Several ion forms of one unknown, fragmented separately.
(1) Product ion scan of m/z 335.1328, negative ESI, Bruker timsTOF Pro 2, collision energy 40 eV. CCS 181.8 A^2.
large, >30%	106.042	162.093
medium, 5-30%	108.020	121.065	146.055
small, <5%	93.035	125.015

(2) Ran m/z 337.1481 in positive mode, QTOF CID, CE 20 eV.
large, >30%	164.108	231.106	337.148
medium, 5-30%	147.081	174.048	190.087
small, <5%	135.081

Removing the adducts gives 336.1401 from 335.1328 as [M-H]-, 336.1408 from 337.1481 as [M+H]+.
Which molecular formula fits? C16H18F2N4O2. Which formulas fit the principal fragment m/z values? from the [M+H]+ precursor, 231.106 C9H13F2N4O+; 190.087 C11H12NO2+; 174.048 C6H6F2N3O+; 147.081 C10H11O+. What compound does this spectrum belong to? N-[1-(2,2-difluoroethyl)-1H-pyrazol-4-yl]-3-methyl-2,3,4,5-tetrahydro-1,4-benzoxazepine-4-carboxamide. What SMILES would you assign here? CC1COc2ccccc2CN1C(=O)Nc1cnn(CC(F)F)c1.
